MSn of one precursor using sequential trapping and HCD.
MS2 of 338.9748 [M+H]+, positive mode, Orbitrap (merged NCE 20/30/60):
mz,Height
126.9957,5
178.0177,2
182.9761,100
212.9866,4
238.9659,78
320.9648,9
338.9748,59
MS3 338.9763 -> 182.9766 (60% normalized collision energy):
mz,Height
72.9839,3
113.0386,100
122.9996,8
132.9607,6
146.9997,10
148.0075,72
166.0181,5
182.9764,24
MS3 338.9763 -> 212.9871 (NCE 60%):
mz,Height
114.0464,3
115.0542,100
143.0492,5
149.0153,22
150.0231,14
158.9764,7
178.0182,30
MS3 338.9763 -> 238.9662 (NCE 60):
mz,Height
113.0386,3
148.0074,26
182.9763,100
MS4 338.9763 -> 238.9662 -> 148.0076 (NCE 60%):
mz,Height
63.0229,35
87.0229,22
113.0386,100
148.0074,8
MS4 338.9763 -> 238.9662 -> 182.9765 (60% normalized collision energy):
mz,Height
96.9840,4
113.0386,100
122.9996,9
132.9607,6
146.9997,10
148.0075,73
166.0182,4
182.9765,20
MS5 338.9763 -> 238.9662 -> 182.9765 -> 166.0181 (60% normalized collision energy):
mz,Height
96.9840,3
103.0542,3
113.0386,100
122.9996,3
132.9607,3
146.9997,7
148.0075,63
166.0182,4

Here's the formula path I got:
C14H9Cl2N2O2S+ -(C5H4N2O2S)-> C9H5Cl2+
C14H9Cl2N2O2S+ -(C4H2N2OS)-> C10H7Cl2O+
C14H9Cl2N2O2S+ -(C3H4N2S)-> C11H5Cl2O2+ -(C2ClO2)-> C9H5Cl+
C14H9Cl2N2O2S+ -(C3H4N2S)-> C11H5Cl2O2+ -(C2O2)-> C9H5Cl2+
Elemental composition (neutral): C14H8Cl2N2O2S. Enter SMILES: O=C(Nc1nccs1)c1ccc(-c2ccc(Cl)cc2Cl)o1. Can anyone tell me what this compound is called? 5-(2,4-dichlorophenyl)-N-(1,3-thiazol-2-yl)furan-2-carboxamide.
